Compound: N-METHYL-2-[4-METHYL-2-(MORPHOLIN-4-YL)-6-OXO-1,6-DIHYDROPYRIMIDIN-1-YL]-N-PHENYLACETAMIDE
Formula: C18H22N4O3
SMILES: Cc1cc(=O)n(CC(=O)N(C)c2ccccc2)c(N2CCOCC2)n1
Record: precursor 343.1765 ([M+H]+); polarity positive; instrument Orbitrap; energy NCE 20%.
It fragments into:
moz=148.0752, h=3, ann=C9H10NO+ / moz=178.0972, h=2, ann=C9H12N3O+ / moz=196.1077, h=6, ann=C9H14N3O2+ / moz=208.1081, h=5, ann=C10H14N3O2+ / moz=236.1027, h=38, ann=C11H14N3O3+ / moz=343.1761, h=100, ann=C18H23N4O3+
